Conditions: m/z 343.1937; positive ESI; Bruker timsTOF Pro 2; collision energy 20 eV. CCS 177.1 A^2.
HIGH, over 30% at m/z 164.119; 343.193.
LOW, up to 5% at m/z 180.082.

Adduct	[M+H]+
Candidate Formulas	C13H31ClN4O2S (+2.3 ppm), C19H23FN4O (+2.4 ppm), C12H31N4O3PS (+2.8 ppm), C19H26N4S (-4.1 ppm); 41 CHNOPSFCl formulas within 10 ppm
Formula	C19H23FN4O
Fragments	164.119 C9H14N3+
Rdbe	10
Smiles	Fc1ccc2c(c1)C(NCc1cnc(N3CCCC3)nc1)CCCO2
